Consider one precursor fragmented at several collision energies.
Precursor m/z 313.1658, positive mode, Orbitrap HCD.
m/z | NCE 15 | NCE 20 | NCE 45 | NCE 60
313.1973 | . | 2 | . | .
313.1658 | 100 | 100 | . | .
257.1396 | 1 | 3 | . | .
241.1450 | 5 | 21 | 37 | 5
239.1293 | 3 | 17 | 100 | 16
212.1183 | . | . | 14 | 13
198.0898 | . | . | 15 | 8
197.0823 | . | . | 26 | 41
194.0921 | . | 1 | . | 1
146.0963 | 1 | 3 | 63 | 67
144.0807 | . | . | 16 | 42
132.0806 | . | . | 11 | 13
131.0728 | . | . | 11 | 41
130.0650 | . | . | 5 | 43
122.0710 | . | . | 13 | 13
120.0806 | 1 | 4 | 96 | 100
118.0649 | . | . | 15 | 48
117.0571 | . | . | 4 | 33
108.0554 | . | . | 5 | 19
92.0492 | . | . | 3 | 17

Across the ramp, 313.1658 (C17H21N4O2+) is the base peak at the low end and 120.0806 (C8H10N+) at the high end.
Adduct	[M+H]+
Fragments	241.1450 C14H17N4+; 239.1293 C14H15N4+; 198.0898 C11H10N4+; 197.0823 C11H9N4+; 146.0963 C10H12N+; 144.0807 C10H10N+; 132.0806 C9H10N+; 131.0728 C9H9N+
Formula	C17H20N4O2
Smiles	CCOC(=O)c1nccc(N2CCCC(c3ccncc3)C2)n1
